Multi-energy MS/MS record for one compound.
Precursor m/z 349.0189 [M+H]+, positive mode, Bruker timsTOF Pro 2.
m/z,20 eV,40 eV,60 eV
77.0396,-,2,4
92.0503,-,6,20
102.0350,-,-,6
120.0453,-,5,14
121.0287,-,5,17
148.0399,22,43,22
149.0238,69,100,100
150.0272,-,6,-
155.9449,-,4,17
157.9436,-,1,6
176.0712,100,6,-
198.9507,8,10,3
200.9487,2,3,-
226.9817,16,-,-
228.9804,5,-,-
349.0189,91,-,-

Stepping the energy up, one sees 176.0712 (C10H10NO2+) lose its lead to 149.0238 (C8H5O3+).
1. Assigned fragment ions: 226.9817 C8H8BrN2O+, 176.0712 C10H10NO2+, 155.9449 C5H3BrN+, 149.0238 C8H5O3+, 148.0399 C8H6NO2+, 121.0287 C7H5O2+, 120.0453 C7H6NO+
2. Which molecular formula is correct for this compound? C15H13BrN2O3
3. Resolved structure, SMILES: CCN(C(=O)c1cccc2c1OCO2)c1ccc(Br)cn1
